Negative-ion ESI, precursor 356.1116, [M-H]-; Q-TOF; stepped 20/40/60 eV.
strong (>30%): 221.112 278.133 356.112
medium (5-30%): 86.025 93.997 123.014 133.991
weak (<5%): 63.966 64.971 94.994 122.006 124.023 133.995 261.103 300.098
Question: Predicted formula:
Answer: C15H23N3O3S2
Question: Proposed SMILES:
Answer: CNS(=O)(=O)CC(=O)N(Cc1ccsc1)C1CC12CCNCC2
